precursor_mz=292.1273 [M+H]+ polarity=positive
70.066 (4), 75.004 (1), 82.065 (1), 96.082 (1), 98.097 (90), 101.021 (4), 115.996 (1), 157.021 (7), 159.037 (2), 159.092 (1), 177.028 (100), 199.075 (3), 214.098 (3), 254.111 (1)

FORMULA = C12H16F3N3O2
PRECURSOR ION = C12H17F3N3O2+
SMILES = C1CCN(C(=O)c2c(C(F)(F)F)n[nH]c2C)CC1(C)O
INSTRUMENT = Bruker timsTOF Pro 2
COLLISION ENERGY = 40 eV
CCS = 157.4
